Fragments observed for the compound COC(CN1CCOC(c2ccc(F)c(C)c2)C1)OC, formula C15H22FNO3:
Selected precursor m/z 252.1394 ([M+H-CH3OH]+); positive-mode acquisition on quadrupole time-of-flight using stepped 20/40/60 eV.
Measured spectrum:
    91.0552 | 0.146
    103.0553 | 0.137
    109.0450 | 0.544
    115.0546 | 0.641
    123.0610 | 0.297
    133.0451 | 0.305
    135.0607 | 0.356
    137.0759 | 0.246
    149.0771 | 0.175
    167.0872 | 0.913
    220.1138 | 1.000
    252.1396 | 0.746
